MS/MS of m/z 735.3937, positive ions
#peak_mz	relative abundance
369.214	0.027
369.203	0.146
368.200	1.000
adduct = [2M+H]+
formula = C18H29N3O3S
fragments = 368.200 C18H30N3O3S+
rdbe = 6
instrument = Bruker timsTOF Pro 2
collision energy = 20 eV
ccs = 267.2
